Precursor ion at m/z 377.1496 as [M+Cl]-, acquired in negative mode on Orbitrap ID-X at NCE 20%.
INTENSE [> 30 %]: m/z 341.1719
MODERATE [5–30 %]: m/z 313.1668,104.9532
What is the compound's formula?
C17H22N6O2
Fragment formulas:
341.1719 C17H21N6O2-
Structure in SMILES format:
CN(C)C(=O)c1nnn(-c2ccc(NC(=O)CC3CCCC3)cc2)n1
